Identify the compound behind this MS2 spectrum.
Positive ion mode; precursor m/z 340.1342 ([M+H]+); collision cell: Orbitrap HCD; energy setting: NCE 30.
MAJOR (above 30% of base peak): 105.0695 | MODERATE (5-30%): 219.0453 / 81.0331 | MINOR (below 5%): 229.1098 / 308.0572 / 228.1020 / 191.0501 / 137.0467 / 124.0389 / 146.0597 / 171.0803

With [M+H]+ as the ion type, we get M = 340.1342 - 1.0073 = 339.1269.
formula_candidates=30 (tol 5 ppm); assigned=C20H18FNO3; error=-0.4 ppm; rdbe=12
Working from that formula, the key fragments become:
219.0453 C12H8FO3+, loss of C8H11N
105.0695 C8H9+, loss of C12H10FNO3
81.0331 C5H5O+, loss of C15H14FNO2
Substructures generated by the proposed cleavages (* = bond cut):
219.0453 *C(=O)c1ccc(COc2ccc(F)cc2)o1
105.0695 *Cc1ccc(C)cc1
81.0331 *Cc1ccc(*)o1
Structure: Cc1ccc(CNC(=O)c2ccc(COc3ccc(F)cc3)o2)cc1 (C20H18FNO3).
